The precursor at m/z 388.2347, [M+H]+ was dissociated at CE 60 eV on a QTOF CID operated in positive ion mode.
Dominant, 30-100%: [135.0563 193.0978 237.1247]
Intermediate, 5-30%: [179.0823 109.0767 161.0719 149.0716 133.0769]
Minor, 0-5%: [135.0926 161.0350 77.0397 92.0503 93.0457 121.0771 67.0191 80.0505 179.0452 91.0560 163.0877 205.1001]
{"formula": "C20H29N5O3", "smiles": "COCCn1nc(C(=O)N2CCCc3c(cnn3C)C2)c2c1C(C)OC(C)C2"}
